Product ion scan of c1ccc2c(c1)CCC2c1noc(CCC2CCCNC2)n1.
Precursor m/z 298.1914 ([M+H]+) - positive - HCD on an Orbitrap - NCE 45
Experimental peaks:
| m/z | rel. int. |
|---|---|
| 96.080 | 302 |
| 115.054 | 32 |
| 117.069 | 999 |
| 140.107 | 86 |
